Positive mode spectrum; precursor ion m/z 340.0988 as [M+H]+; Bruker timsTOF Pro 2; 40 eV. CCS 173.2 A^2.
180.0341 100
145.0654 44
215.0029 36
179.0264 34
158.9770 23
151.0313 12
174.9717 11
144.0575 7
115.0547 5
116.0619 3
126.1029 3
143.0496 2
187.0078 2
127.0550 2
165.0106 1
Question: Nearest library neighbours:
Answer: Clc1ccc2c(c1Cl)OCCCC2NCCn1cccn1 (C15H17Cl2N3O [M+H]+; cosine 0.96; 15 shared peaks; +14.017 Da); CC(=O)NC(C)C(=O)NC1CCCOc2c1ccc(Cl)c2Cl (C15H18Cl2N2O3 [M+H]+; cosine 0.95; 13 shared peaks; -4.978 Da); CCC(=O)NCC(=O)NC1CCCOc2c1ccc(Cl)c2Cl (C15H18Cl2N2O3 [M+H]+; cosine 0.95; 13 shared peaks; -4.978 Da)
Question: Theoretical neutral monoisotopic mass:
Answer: 339.0905
Question: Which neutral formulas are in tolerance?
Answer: C10H17N3O10 (+0.4 ppm), C16H19Cl2N3O (+3.0 ppm), C15H13N7OS (+3.8 ppm), C14H14F5NO3 (+6.3 ppm); 80 CHNOPSFCl formulas within 10 ppm
Question: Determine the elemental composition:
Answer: C16H19Cl2N3O
Question: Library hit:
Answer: 8,9-dichloro-N-[1-(1H-pyrazol-1-yl)propan-2-yl]-2,3,4,5-tetrahydro-1-benzoxepin-5-amine
Question: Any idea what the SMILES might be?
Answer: CC(Cn1cccn1)NC1CCCOc2c1ccc(Cl)c2Cl
